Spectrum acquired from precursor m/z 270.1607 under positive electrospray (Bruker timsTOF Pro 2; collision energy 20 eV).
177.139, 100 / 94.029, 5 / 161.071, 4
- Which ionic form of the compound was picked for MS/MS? [M+H]+
- Based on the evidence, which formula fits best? C16H19N3O
- Give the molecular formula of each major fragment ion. 177.139 C11H17N2+, 161.071 C9H9N2O+, 94.029 C5H4NO+
- Which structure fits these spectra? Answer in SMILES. CC1CN(C)c2ccccc2N(C(=O)c2ccc[nH]2)C1
